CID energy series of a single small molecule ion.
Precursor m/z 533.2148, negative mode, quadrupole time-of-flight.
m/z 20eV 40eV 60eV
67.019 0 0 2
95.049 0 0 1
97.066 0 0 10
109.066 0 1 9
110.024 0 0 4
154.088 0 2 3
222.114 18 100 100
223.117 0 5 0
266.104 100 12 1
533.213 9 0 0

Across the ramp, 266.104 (C13H16NO5-) is the base peak at the low end and 222.114 (C12H16NO3-) at the high end.
1. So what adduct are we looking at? [2M-H]-
2. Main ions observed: 266.104 C13H16NO5-, 222.114 C12H16NO3-, 97.066 C6H9O-
3. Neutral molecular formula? C13H17NO5
4. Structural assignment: O=C(O)c1ccc(C(=O)NCC2CCCCC2O)o1
